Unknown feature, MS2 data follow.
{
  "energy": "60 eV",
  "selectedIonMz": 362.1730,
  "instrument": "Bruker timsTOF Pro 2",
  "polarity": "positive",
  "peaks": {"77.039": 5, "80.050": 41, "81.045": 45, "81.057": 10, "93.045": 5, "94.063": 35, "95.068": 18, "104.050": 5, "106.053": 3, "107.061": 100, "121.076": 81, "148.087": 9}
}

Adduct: [M+H]+
Neutral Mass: 361.1651
Fragments: 148.087 C8H10N3+, 121.076 C7H9N2+, 107.061 C6H7N2+, 104.050 C7H6N+, 93.045 C5H5N2+, 81.045 C4H5N2+, 80.050 C5H6N+, 77.039 C6H5+
Formula: C19H19N7O
Rdbe: 14
Smiles: Cn1cncc1C1CC1C(=O)Nc1n[nH]c2c1c(-c1ccccc1)nn2C
